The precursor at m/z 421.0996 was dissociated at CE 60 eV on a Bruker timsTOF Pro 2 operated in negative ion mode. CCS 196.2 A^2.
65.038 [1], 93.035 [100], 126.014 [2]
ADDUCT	[M-H]-
FORMULA	C20H23ClN2O4S
FRAGMENTS	93.035 C6H5O-
SMILES	O=C(NCCOc1ccccc1)C1CCN(S(=O)(=O)c2ccc(Cl)cc2)CC1
